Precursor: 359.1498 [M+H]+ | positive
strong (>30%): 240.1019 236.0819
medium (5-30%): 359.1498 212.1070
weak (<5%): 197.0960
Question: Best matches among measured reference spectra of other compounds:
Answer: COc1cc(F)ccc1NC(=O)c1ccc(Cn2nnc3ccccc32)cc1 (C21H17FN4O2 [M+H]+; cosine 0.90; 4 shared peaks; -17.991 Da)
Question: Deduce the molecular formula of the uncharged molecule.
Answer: C21H18N4O2
Question: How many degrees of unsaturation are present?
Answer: 15
Question: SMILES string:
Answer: COc1ccccc1NC(=O)c1ccc(Cn2nnc3ccccc32)cc1
Question: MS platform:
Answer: Orbitrap ID-X
Question: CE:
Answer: NCE 20%
